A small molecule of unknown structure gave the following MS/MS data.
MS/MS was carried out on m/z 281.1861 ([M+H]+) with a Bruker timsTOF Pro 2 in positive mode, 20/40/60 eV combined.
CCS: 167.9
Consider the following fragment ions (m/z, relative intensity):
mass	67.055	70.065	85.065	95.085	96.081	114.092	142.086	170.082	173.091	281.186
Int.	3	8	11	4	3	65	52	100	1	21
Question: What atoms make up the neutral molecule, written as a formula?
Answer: C15H24N2O3
Question: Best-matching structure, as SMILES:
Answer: C1CCN(CC(=O)NCC2=CCCCC2)C(=O)C(O)C1
